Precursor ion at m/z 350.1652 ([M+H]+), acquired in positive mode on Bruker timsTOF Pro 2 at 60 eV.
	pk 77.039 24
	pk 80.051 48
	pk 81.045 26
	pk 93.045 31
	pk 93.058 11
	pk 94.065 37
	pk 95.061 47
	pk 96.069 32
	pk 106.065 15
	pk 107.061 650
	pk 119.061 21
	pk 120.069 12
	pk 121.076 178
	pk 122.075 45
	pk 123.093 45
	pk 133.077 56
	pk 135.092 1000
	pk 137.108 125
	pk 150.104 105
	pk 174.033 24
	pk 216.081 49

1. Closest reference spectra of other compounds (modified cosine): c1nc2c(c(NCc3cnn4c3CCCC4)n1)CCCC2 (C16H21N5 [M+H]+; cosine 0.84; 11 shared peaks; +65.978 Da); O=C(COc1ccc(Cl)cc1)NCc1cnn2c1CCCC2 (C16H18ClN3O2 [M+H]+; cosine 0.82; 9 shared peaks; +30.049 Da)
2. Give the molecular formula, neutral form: C16H23N5O2S
3. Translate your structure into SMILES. C1CCn2ncc(CNS(=O)(=O)c3c4c(nn3C)CCCC4)c2C1
